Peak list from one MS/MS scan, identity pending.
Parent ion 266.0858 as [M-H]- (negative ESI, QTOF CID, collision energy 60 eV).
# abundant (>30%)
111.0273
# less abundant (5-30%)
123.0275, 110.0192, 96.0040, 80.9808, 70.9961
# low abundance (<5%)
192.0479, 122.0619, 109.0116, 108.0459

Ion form [M-H]-; neutral M computed as 266.0858 + 1.0073 = 267.0931.
Only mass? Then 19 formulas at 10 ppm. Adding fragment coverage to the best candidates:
C13H17NO3S +0.6 ppm, 100%
C10H18FNO4S -3.7 ppm, 99%
C8H18ClN5OS +3.8 ppm, 99%
C7H18N5O2PS +4.5 ppm, 100%
Candidate C13H17NO3S preferred (+0.6 ppm, RDBE 6); candidates such as C7H18N5O2PS achieve the same coverage only with more heteroatom kinds.
Diagnostic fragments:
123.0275 C7H7S-, loss of C6H9NO3
111.0273 C6H7S-, loss of C7H9NO3
110.0192 C6H6S-, loss of C7H10NO3
96.0040 C5H4S-, loss of C8H12NO3
Parts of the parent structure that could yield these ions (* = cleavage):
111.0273 *c1cc(C)c(C)s1
110.0192 *c1cc(C)c(C)s1
Solution: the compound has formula C13H17NO3S and SMILES C1CCC(C(=O)O)N(C(=O)c2cc(C)c(C)s2)C1.
